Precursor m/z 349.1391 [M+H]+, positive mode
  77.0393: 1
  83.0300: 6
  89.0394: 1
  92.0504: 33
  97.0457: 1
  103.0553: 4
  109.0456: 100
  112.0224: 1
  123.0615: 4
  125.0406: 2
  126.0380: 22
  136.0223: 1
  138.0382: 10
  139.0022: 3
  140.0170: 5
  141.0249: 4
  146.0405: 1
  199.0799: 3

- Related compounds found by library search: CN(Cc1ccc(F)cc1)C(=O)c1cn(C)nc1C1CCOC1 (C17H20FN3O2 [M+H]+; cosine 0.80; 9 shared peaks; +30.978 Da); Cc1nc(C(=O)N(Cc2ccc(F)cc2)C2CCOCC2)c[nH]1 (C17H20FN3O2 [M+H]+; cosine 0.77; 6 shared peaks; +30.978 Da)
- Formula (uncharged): C18H21FN2O2S
- PRECURSOR_FORMULA: C18H22FN2O2S+
- Total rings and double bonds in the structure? 9
- Deduced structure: Cc1ccc(S(=O)CC(=O)NC(c2ccc(F)cc2)C(C)C)nc1
- MS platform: Bruker timsTOF Pro 2
- Energy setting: 60 eV
- Collision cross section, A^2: 185.6
